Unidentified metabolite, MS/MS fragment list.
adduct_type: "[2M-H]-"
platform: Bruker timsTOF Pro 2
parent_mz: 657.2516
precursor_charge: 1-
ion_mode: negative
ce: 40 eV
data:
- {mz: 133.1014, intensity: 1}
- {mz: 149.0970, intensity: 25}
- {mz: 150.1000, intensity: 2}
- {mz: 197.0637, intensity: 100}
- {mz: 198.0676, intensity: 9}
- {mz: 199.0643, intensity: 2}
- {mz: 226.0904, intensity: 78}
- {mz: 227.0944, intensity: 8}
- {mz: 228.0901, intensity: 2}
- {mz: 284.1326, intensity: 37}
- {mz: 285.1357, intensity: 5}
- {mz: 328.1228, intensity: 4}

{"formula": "C15H23NO5S", "groups": "carboxylic acid, alcohol, sulfonamide, benzene ring", "smiles": "OCC(C)N(C)S(=O)(=O)c1c(C)cc(C)c(CC(=O)O)c1C"}
